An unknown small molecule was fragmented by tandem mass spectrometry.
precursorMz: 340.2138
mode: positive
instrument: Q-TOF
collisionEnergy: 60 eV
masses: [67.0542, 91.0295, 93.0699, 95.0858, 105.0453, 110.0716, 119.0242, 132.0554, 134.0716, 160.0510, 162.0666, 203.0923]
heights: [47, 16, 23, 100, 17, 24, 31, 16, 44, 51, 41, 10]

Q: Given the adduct [M+H]+, what is the neutral mass? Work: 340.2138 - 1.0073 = 339.2065 Da.
22 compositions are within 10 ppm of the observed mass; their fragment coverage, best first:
C19H25N5O +1.8 ppm, 100%
C17H30N3O2P -3.1 ppm, 88%
C16H26FN5O2 -1.6 ppm, 85%
C19H25N5O (+1.8 ppm, RDBE 10) gives the best fit to the product ions.
Given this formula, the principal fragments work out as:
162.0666 C8H8N3O+, loss of C11H18N2
160.0510 C8H6N3O+, loss of C11H20N2
134.0716 C7H8N3+, loss of C12H18N2O
132.0554 C7H6N3+, loss of C12H20N2O
105.0453 C6H5N2+, loss of C13H21N3O
95.0858 C7H11+, loss of C12H15N5O
93.0699 C7H9+, loss of C12H17N5O
91.0295 C5H3N2+, loss of C14H23N3O
67.0542 C5H7+, loss of C14H19N5O
Final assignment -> 1-{bicyclo[2.2.1]heptan-2-yl}-4-{3-methyl-[1,2,4]triazolo[4,3-a]pyridine-6-carbonyl}piperazine, C19H25N5O, Cc1nnc2ccc(C(=O)N3CCN(C4CC5CCC4C5)CC3)cn12
Without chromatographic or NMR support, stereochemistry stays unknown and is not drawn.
